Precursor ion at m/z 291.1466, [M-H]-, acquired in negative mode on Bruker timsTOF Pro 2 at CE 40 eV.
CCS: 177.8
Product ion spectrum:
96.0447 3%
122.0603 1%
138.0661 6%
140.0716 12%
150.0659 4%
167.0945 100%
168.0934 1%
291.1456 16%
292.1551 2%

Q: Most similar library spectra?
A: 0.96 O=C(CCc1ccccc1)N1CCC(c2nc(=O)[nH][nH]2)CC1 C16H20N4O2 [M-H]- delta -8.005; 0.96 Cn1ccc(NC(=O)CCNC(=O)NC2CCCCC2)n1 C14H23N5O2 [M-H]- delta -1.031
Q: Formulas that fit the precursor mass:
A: C14H20N4O3 (+1.1 ppm), C12H22F2N4S (+1.9 ppm), C14H28O2S2 (+2.8 ppm), C11H21FN4O4 (-2.8 ppm), C12H19F3N4O (+9.5 ppm); 14 CHNOPSFCl formulas within 10 ppm
Q: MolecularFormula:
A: C14H20N4O3
Q: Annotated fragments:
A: 167.0945 C7H11N4O-; 140.0716 C7H10NO2-; 138.0661 C6H8N3O-
Q: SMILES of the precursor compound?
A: C1CC2CC(C(=O)N3CCC(c4n[nH]c(=O)[nH]4)CC3)C1O2
